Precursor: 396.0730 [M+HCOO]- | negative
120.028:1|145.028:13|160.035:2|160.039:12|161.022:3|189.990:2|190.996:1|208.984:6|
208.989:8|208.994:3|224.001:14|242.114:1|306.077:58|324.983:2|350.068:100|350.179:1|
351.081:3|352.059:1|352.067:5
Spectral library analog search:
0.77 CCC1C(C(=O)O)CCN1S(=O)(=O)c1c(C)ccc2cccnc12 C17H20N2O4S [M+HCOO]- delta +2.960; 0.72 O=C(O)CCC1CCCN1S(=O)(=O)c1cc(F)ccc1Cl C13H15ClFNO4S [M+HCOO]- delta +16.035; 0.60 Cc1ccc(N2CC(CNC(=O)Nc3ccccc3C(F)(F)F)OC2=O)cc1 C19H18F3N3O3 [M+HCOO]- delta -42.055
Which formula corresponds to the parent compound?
C14H16F3NO4S
Q: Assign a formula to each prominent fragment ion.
350.068 C14H15F3NO4S-; 306.077 C13H15F3NO2S-; 145.028 C7H4F3-
Enter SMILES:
O=C(O)CCC1CCCN1S(=O)(=O)c1cccc(C(F)(F)F)c1
MS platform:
Bruker timsTOF Pro 2
CE:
20/40/60 eV combined
CCS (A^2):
179.9
